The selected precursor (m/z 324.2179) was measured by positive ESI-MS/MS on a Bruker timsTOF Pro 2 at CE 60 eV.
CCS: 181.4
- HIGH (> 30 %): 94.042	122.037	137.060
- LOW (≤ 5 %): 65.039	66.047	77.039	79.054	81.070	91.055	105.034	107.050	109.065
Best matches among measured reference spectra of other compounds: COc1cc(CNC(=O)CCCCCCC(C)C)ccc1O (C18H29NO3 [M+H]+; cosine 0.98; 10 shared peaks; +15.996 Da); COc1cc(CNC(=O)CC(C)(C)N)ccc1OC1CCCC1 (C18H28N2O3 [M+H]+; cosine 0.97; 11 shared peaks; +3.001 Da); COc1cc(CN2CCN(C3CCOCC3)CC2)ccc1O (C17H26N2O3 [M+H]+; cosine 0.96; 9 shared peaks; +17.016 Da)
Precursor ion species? [M+H]+
Deduce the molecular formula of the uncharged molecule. C18H29NO4
Assign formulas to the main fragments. 137.060 C8H9O2+; 122.037 C7H6O2+; 94.042 C6H6O+; 77.039 C6H5+; 66.047 C5H6+
Elucidated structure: COCC1CC(OC)CN1Cc1ccc(OC(C)C)c(OC)c1
